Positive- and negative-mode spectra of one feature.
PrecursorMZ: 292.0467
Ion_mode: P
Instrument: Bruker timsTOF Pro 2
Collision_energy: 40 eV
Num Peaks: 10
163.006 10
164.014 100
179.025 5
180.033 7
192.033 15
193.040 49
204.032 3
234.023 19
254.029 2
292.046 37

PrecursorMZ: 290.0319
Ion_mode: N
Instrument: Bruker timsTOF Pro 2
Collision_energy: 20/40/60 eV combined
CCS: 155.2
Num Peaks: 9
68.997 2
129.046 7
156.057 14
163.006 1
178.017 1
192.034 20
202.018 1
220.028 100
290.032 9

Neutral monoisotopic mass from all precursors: 291.0394 from 292.0467 as [M+H]+; 291.0392 from 290.0319 as [M-H]-.
{"formula": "C11H9ClF3N3O", "fragments": "from the [M+H]+ precursor, 234.023 C11H6ClFN3+, 204.032 C10H7ClN3+, 192.033 C9H7ClN3+, 180.033 C8H7ClN3+, 163.006 C8H4ClN2+", "name": "(2R)-3-[(6-chloro-1,8-naphthyridin-2-yl)amino]-1,1,1-trifluoropropan-2-ol", "smiles": "OC(CNc1ccc2cc(Cl)cnc2n1)C(F)(F)F"}
